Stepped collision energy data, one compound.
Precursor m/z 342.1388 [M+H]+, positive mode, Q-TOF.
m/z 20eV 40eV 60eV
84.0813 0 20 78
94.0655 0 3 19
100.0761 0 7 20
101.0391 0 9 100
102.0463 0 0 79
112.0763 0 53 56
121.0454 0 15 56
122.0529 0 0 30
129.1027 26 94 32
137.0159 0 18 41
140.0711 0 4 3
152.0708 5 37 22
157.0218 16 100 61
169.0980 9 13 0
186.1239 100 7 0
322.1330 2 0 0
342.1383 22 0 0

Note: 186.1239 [C8H16N3O2+] is the top peak at low CE, replaced by 101.0391 [C8H5+] once the energy is high.
Top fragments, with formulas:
186.1239 C8H16N3O2+, 169.0980 C8H13N2O2+, 157.0218 C8H7ClF+, 152.0708 C8H10NO2+, 129.1027 C6H13N2O+, 122.0529 C8H7F+, 121.0454 C8H6F+, 112.0763 C6H10NO+
Formula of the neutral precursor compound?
C16H21ClFN3O2
Predicted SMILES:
CC(NCC(=O)N1CCCC(C(N)=O)C1)c1ccc(F)c(Cl)c1
